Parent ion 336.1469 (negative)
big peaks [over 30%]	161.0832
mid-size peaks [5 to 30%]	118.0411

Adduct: [M-H]-
Formula: C18H19N5O2
Fragments: 161.0832 C8H9N4-; 118.0411 C6H4N3-
Smiles: N#Cc1cccnc1NCCNC(=O)NC1c2ccccc2CC1O
Instrument: Bruker timsTOF Pro 2
Collision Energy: 40 eV
Ccs: 179.5
